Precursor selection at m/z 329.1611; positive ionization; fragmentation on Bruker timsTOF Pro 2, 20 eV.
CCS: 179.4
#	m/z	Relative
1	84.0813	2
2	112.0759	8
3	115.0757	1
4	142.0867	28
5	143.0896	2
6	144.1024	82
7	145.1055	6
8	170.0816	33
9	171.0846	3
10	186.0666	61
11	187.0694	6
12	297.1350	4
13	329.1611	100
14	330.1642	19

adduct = [M+H]+
formula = C17H20N4O3
fragments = 297.1350 C16H17N4O2+, 186.0666 C10H8N3O+, 170.0816 C8H12NO3+, 144.1024 C7H14NO2+, 142.0867 C7H12NO2+, 112.0759 C6H10NO+
diagnostic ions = 84.0813 = tetrahydropyridinium (piperidine type)
groups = ester; methoxy; urea; benzene ring; piperidine; pyrazole
smiles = COC(=O)C1CCCN(C(=O)Nc2ccn(-c3ccccc3)n2)C1
